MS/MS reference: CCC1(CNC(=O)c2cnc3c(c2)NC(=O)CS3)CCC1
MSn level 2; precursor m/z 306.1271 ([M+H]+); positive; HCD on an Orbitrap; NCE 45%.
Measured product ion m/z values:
tall, 30-100%: 182.0382 / 195.0222 / 210.0332 / 278.0961 / 306.1273
medium, 5-30%: 55.0541 / 84.0805 / 112.1118 / 135.0921 / 139.0323 / 167.0273 / 193.0066 / 221.0254 / 222.0329 / 250.1007 / 278.1307
